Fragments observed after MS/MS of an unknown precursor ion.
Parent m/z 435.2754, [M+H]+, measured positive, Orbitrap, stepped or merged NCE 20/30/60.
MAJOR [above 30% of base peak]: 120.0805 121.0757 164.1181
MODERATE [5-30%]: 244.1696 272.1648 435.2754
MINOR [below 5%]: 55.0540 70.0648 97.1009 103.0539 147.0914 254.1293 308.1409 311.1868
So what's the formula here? C26H34N4O2. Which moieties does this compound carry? amide, benzene ring, pyridine, piperazine. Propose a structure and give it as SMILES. O=C(CC1CCCCC1)NC(Cc1ccccc1)C(=O)N1CCN(c2ccccn2)CC1. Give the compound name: 2-CYCLOHEXYL-N-{1-OXO-3-PHENYL-1-[4-(PYRIDIN-2-YL)PIPERAZIN-1-YL]PROPAN-2-YL}ACETAMIDE.
